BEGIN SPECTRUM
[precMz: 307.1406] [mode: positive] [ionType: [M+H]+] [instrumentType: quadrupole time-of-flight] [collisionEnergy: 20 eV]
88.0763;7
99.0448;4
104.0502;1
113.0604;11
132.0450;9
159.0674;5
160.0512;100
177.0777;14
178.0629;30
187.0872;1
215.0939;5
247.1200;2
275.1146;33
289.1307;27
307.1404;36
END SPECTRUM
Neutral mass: 306.1328. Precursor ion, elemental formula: C14H19N4O4+. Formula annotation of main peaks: 289.1307 C14H17N4O3+; 275.1146 C13H15N4O3+; 215.0939 C11H11N4O+; 177.0777 C8H9N4O+; 160.0512 C8H6N3O+; 159.0674 C8H7N4+; 113.0604 C6H9O2+; 88.0763 C4H10NO+. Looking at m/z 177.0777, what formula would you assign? C8H9N4O+. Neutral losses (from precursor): H2O (water) to 289.1307; CH4O (methanol) to 275.1146. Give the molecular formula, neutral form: C14H18N4O4. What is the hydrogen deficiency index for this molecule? 8. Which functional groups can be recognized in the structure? carboxylic acid, amide, methoxy, benzene ring. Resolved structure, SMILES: COCC(C)(CC(=O)O)NC(=O)c1ccc2c(c1)nnn2C. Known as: 4-methoxy-3-methyl-3-[(1-methyl-1H-1,2,3-benzotriazol-5-yl)formamido]butanoic acid.
